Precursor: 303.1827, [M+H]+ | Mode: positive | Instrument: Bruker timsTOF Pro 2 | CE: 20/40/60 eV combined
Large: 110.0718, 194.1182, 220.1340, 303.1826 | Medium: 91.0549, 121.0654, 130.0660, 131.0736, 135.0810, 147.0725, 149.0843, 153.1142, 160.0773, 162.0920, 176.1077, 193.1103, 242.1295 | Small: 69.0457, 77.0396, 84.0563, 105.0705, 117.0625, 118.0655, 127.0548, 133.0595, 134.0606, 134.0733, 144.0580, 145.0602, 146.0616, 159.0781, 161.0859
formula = C16H22N4O2
groups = methoxy; tertiary amine; benzene ring; morpholine
smiles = CC(c1nc(C)n[nH]1)N1CCOC(c2cccc(OC)c2)C1
